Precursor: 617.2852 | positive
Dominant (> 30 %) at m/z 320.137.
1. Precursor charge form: [2M+Na]+
2. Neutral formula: C17H19N3O2
3. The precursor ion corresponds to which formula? C34H38N6NaO4+
4. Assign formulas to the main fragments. 320.137 C17H19N3NaO2+
5. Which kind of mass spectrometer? Bruker timsTOF Pro 2
6. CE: 40 eV
7. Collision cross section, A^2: 257.9
